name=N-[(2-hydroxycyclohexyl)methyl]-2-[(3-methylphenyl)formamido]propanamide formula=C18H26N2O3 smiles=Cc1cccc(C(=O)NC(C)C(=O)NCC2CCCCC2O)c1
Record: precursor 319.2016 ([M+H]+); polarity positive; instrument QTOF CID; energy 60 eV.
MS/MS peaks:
91.0548:100 [C7H7+] 95.0861:10 [C7H11+] 119.0496:84 [C8H7O+]
